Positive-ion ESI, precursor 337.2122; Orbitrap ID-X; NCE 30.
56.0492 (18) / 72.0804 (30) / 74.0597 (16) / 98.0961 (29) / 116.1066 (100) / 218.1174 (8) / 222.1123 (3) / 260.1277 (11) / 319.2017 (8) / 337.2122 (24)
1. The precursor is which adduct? [M+H]+
2. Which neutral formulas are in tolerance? C18H28N2O4 (0.0 ppm), C16H30F2N2OS (+0.7 ppm), C13H29ClN6O2 (+2.6 ppm), C12H29N6O3P (+3.1 ppm), C19H29FN2S (+4.1 ppm); 13 CHNOPSFCl formulas within 5 ppm
3. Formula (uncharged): C18H28N2O4
4. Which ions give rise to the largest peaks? 116.1066 C6H14NO+, 98.0961 C6H12N+, 74.0597 C3H8NO+, 72.0804 C4H10N+, 56.0492 C3H6N+
5. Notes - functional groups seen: amide; ketone; alcohol; secondary amine; benzene ring
6. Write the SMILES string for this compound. CCCC(=O)Nc1ccc(OCC(O)CNC(C)C)c(C(C)=O)c1
7. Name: acebutolol
